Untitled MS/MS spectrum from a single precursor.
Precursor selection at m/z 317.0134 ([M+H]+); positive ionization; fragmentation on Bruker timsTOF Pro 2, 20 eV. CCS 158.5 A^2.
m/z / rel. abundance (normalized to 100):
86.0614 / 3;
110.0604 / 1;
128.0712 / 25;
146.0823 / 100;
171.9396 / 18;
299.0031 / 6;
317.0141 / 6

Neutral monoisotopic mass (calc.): 316.0059
Determine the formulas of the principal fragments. 299.0031 C11H12BrN2O3+; 171.9396 C5H3BrNO+; 146.0823 C6H12NO3+; 128.0712 C6H10NO2+
Which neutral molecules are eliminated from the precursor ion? H2O (water) to 299.0031
Which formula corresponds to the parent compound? C11H13BrN2O4
Resolved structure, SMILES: C(=O)(c1cc(Br)c[nH]1)N1CCOC(CC(=O)O)C1
Identified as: 2-[4-(4-bromo-1H-pyrrole-2-carbonyl)morpholin-2-yl]acetic acid
